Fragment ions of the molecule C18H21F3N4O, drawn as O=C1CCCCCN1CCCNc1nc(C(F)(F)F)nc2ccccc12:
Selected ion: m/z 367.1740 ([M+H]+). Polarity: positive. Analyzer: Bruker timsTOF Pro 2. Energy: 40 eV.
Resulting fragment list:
98.097 29 C6H12N+
126.092 42 C7H12NO+
154.123 100 C9H16NO+
254.090 3 C12H11F3N3+
367.175 2 C18H22F3N4O+
Collision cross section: 184.0
